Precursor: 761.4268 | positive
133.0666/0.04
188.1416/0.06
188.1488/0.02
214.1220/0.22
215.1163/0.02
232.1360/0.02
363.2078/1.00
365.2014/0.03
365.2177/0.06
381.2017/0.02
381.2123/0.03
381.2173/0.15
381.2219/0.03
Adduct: [2M+H]+
Formula: C23H28N2O3
Fragments: 381.2173 C23H29N2O3+, 363.2078 C23H27N2O2+, 214.1220 C14H16NO+
Groups: alcohol; urea; benzene ring; piperidine
Smiles: Cc1cccc(CC2(O)CCN(C(=O)NCC3COc4ccccc43)CC2)c1
Name: N-[(2,3-dihydro-1-benzofuran-3-yl)methyl]-4-hydroxy-4-[(3-methylphenyl)methyl]piperidine-1-carboxamide
Instrument: Bruker timsTOF Pro 2
Collision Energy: 40 eV
Ccs: 279.8
